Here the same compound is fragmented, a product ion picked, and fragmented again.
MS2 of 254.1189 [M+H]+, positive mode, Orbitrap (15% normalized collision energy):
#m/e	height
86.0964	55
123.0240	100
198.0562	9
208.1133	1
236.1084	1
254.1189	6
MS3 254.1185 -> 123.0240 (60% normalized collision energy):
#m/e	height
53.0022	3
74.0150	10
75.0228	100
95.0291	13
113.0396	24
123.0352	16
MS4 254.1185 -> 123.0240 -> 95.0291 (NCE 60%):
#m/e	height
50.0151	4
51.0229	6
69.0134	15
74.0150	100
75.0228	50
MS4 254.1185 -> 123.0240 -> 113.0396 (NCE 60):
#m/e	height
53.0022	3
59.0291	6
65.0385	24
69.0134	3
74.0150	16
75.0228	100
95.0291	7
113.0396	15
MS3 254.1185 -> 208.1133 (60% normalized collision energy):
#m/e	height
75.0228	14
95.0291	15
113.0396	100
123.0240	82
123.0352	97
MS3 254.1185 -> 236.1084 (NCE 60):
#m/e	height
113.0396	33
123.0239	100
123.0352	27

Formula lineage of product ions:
C13H17FNO3+ -(C6H13NO2)-> C7H4FO+ -(CO)-> C6H4F+
C13H17FNO3+ -(CH2O2)-> C12H15FNO+
C13H17FNO3+ -(H2O)-> C13H15FNO2+
formula	C13H16FNO3
smiles	CCC(C)N(CC(=O)O)C(=O)c1ccc(F)cc1
